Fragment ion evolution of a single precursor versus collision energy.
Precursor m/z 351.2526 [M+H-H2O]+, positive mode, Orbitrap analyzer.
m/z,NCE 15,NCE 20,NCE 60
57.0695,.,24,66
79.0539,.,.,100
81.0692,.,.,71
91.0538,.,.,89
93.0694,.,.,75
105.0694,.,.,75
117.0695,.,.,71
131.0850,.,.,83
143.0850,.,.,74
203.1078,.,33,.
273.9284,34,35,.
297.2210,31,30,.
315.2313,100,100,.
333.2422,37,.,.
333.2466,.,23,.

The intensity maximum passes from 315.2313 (C21H31O2+) at low energy to 79.0539 (C6H7+) at high energy.
fragments	333.2422 C21H33O3+; 315.2313 C21H31O2+; 297.2210 C21H29O+; 203.1078 C13H15O2+; 143.0850 C11H11+; 131.0850 C10H11+; 117.0695 C9H9+; 105.0694 C8H9+
formula	C21H36O5
smiles	CCCCCC(C)(O)C=CC1C(O)CC(O)C1CC=CCCCC(=O)O
name	Carboprost
